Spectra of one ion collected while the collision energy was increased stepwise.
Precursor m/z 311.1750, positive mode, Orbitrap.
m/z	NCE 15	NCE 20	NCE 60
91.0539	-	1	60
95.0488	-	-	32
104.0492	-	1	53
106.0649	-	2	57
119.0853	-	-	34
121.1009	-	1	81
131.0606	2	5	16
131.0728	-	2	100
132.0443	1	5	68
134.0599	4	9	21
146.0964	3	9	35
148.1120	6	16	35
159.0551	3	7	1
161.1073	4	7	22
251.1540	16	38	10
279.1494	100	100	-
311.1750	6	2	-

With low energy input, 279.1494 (C18H19N2O+) is the prominent product ion; with high energy input, 131.0728 (C9H9N+) is.
Precursor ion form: [M+H]+. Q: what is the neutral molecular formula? C19H22N2O2. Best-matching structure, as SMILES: COC(C(=O)NN=Cc1ccc(C)c(C)c1C)c1ccccc1. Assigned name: 2-methoxy-2-phenyl-N'-(2,3,4-trimethylbenzylidene)acetohydrazide.
